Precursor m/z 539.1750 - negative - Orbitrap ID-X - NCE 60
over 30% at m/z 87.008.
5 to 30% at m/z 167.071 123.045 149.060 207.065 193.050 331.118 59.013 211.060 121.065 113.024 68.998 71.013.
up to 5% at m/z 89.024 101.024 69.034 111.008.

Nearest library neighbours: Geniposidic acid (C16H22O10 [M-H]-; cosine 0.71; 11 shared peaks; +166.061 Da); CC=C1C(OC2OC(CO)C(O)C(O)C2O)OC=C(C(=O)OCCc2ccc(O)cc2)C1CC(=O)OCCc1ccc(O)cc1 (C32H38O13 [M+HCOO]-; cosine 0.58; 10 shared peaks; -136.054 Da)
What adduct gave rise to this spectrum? [M+HCOO]-
What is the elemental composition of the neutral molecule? C24H30O11
Identify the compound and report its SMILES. c1(O)ccc(CCOC(=O)C2=COC(OC3OC(CO)C(O)C(O)C3O)C3C(C)C(=O)CC23)cc1
Proposed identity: Syringopicroside
Which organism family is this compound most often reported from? Oleaceae
